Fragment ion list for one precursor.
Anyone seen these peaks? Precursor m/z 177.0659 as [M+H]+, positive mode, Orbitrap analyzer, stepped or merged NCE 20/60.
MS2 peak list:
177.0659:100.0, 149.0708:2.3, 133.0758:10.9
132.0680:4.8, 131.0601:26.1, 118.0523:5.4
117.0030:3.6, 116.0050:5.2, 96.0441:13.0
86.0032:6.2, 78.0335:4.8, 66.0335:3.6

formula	C9H8N2O2
smiles	Cc1cnc2cc(C(=O)O)ccn12
name	3-METHYLIMIDAZO[1,2-A]PYRIDINE-7-CARBOXYLIC ACID
